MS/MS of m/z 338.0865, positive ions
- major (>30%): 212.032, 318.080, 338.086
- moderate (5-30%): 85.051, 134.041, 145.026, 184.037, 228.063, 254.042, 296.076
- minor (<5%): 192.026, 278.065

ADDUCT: [M+H]+
CANDIDATE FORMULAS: C14H10F3N5O2 (+1.7 ppm), C16H19NO3S2 (-4.2 ppm), C11H16F5NO3S (+6.3 ppm); 83 CHNOPSFCl formulas within 10 ppm
FORMULA: C14H10F3N5O2
PRECURSOR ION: C14H11F3N5O2+
FRAGMENTS: 318.080 C14H10F2N5O2+, 212.032 C10H5F3NO+, 145.026 C7H4F3+
NEUTRAL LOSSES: FH (hydrogen fluoride) to 318.080
GROUPS: amide, benzene ring, trifluoromethyl
SMILES: Cc1onc(-c2ccc(C(F)(F)F)cc2)c1C(=O)Nc1nnc[nH]1
INSTRUMENT: Bruker timsTOF Pro 2
COLLISION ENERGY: 20/40/60 eV combined
CCS: 175.5
